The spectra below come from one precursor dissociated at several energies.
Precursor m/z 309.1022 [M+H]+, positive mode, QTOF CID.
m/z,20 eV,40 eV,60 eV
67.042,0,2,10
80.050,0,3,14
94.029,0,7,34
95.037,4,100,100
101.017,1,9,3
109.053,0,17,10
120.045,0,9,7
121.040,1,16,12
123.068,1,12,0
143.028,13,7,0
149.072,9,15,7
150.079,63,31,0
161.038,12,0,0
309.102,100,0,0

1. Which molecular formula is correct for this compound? C13H16N4O3S
2. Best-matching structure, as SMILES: Cc1nc(S(=O)(=O)N2CC(C)Oc3ncccc32)cn1C
